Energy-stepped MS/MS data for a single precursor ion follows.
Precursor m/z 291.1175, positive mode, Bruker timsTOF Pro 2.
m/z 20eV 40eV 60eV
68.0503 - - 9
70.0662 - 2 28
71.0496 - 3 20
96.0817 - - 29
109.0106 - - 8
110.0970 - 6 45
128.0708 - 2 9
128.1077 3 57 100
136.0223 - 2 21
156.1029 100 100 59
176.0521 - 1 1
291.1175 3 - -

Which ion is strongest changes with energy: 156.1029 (C8H14NO2+) at the low end, 128.1077 (C7H14NO+) at the high end.
adduct: [M+H]+
fragments: 156.1029 C8H14NO2+, 136.0223 C7H6NS+, 128.1077 C7H14NO+, 110.0970 C7H12N+, 96.0817 C6H10N+, 71.0496 C4H7O+, 70.0662 C4H8N+
formula: C15H18N2O2S
name: 2-[2-(1,3-benzothiazol-2-yl)pyrrolidin-1-yl]butanoic acid
smiles: CCC(C(=O)O)N1CCCC1c1nc2ccccc2s1
